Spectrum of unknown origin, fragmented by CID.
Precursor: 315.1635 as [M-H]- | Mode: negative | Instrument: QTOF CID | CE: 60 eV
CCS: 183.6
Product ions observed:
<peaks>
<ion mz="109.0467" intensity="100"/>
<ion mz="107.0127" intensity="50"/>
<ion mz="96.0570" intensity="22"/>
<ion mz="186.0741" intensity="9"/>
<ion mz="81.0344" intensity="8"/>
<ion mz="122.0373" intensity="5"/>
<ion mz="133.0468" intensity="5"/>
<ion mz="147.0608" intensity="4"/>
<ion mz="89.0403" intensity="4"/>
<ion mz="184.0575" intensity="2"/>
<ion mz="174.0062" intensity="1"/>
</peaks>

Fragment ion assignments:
186.0741 C12H9FN-; 109.0467 C7H6F-; 107.0127 C4HN3O-; 96.0570 C4H6N3-; 81.0344 C5H5O-
Single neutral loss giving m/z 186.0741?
C5H11N3O
Formula:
C17H21FN4O
Total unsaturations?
9
What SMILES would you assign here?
Cc1cc(F)ccc1C1CCN(C(=O)Nc2ccnn2C)CC1
